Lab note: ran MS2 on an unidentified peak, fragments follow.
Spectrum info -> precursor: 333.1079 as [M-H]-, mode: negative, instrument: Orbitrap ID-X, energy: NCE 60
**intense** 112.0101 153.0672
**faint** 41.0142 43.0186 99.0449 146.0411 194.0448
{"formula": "C17H19FN2O2S", "smiles": "Cc1nc(NC(=O)C2CCCOC2)sc1Cc1ccc(F)cc1"}
